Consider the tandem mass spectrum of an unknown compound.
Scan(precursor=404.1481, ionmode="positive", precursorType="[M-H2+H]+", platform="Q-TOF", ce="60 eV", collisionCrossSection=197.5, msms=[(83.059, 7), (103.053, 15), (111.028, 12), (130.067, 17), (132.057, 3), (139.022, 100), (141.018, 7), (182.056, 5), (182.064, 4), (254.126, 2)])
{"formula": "C20H27N3O2S2", "smiles": "Cc1scc(C(=O)NCCN2CCN(C(=O)c3csc(C)c3C)CC2)c1C"}
